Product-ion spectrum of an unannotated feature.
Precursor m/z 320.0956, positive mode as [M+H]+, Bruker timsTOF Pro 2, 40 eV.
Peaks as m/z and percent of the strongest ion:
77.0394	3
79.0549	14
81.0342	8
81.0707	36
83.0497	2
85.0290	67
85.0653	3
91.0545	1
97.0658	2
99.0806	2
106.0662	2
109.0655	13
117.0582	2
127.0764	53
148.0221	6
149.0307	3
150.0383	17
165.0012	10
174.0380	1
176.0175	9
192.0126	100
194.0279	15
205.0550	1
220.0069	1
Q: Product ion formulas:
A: 194.0279 C9H8NO2S+, 192.0126 C9H6NO2S+, 150.0383 C8H8NS+, 127.0764 C7H11O2+, 109.0655 C7H9O+, 85.0290 C4H5O2+, 81.0707 C6H9+, 79.0549 C6H7+
Q: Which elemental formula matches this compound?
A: C16H17NO4S
Q: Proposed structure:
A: O=C(CCC1CCCO1)Nc1ccc2sc(C(=O)O)cc2c1
Q: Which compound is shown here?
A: 5-[3-(oxolan-2-yl)propanamido]-1-benzothiophene-2-carboxylic acid
